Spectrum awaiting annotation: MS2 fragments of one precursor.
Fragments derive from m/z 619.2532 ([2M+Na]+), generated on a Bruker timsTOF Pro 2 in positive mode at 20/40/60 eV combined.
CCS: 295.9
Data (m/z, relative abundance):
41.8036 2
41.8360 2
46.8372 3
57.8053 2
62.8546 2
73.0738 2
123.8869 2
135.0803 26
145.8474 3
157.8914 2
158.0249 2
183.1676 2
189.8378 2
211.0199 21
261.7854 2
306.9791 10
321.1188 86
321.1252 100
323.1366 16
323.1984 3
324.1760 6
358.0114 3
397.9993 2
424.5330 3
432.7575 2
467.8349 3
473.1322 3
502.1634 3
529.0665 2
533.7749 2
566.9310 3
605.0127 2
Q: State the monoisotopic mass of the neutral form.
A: 298.1317
Q: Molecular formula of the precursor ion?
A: C34H36N4NaO6+
Q: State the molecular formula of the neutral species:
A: C17H18N2O3
Q: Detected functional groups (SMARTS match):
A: amide; benzene ring; furan
Q: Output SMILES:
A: CC(=O)N1CCc2cc(NC(=O)c3cc(C)oc3C)ccc21
Q: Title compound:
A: N-(1-acetyl-2,3-dihydro-1H-indol-5-yl)-2,5-dimethylfuran-3-carboxamide
